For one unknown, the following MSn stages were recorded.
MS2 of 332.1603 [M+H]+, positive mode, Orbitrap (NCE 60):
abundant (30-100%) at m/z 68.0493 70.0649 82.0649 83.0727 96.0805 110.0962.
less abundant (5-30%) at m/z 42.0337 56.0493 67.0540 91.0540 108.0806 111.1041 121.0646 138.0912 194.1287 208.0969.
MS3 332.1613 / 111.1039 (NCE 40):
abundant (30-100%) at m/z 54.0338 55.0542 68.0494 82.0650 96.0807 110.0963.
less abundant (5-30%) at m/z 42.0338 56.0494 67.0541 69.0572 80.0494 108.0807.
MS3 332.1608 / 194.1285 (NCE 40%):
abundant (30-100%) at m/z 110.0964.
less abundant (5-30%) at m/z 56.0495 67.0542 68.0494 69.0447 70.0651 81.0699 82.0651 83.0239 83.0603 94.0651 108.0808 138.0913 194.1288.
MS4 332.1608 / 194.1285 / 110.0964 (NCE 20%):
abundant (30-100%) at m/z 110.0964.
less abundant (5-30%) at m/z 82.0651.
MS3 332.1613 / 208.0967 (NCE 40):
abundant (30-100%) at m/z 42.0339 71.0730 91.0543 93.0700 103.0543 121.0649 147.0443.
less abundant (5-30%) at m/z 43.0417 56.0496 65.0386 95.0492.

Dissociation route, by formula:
C17H22N3O4+, minus C10H9N2O4 gives C7H13N+
C17H22N3O4+, minus C7H6O3 gives C10H16N3O+, minus C3H4N2O gives C7H12N+
C17H22N3O4+, minus C6H8N2O gives C11H14NO3+
From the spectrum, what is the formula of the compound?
C17H21N3O4
Give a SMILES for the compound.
C1(c2nc(C)no2)CCCN(CCOc2cccc(C(=O)O)c2)C1
